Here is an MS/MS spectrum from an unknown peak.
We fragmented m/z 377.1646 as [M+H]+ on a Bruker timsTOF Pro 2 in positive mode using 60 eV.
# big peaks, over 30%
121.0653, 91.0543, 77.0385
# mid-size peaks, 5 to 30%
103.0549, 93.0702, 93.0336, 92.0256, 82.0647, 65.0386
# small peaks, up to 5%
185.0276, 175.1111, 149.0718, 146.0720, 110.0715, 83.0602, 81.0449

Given [M+H]+, one obtains M = 377.1646 - 1.0073 = 376.1573 Da.
10 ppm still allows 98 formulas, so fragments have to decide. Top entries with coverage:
C16H18F2N8O +0.4 ppm, 100%
C26H20N2O -0.6 ppm, 100%
C18H24N4O3S +1.1 ppm, 100%
Fragments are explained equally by C18H24N4O3S and C26H20N2O; identified formula C18H24N4O3S (+1.1 ppm, RDBE 9).
Fragment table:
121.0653 C8H9O+, loss of C10H16N4O2S
103.0549 C8H7+, loss of C10H18N4O3S
93.0702 C7H9+, loss of C11H16N4O3S
91.0543 C7H7+, loss of C11H18N4O3S
82.0647 C5H8N+, loss of C13H17N3O3S
77.0385 C6H5+, loss of C12H20N4O3S; phenyl
65.0386 C5H5+, loss of C13H20N4O3S
Assign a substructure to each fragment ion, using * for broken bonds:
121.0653 *c1cccc(OCC)c1
82.0647 *C1CCN(*)CC1
77.0385 *c1cccc(*)c1
The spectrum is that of 1-(3-ethoxybenzenesulfonyl)-4-{1H,4H,5H,6H-pyrrolo[3,4-c]pyrazol-1-yl}piperidine, C18H24N4O3S, SMILES CCOc1cccc(S(=O)(=O)N2CCC(n3ncc4c3CNC4)CC2)c1.
